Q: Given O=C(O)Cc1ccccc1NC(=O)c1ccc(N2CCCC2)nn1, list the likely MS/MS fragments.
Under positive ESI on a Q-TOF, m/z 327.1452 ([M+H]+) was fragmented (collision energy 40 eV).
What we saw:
Peak m/z  I [%]     Ion
77.039    5         C6H5+
78.034    5
81.045    6         C4H5N2+
91.054    4         C7H7+
94.065    4         C6H8N+
104.050   8         C7H6N+
119.060   4         C7H7N2+
120.081   70        C8H10N+
131.061   19        C8H7N2+
148.076   77
176.082   100       C9H10N3O+
CCS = 178.9
